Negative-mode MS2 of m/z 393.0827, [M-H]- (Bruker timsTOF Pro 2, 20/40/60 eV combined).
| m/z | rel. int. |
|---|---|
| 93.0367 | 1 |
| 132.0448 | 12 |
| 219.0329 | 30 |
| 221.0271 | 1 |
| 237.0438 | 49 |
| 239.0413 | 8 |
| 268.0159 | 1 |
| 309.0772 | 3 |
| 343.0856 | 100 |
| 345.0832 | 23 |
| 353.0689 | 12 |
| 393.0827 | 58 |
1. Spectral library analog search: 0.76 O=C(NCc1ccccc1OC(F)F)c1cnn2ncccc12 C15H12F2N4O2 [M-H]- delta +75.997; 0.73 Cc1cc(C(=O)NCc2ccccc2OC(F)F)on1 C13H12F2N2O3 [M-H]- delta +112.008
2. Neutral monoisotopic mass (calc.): 394.0896
3. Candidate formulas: C19H17ClF2N2O3 (+1.0 ppm), C17H25ClFO3PS (-8.8 ppm), C18H23N2O2PS2 (-9.8 ppm); 197 CHNOPSFCl formulas within 10 ppm
4. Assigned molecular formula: C19H17ClF2N2O3
5. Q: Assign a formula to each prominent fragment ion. 353.0689 C19H14ClN2O3-, 343.0856 C18H16ClN2O3-, 237.0438 C11H10ClN2O2-, 219.0329 C11H8ClN2O-, 132.0448 C8H6NO-
6. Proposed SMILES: O=C(NCc1ccccc1OC(F)F)c1ccc(Cl)cc1N1CCCC1=O
